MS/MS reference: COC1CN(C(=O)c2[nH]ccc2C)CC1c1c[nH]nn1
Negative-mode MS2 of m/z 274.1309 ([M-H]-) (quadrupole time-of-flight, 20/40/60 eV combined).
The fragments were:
Small (≤ 5 %):
93.046 123.056
Medium (5–30 %):
107.050 108.057
Large (> 30 %):
135.068 167.094 242.105 274.131
Collision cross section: 164.3
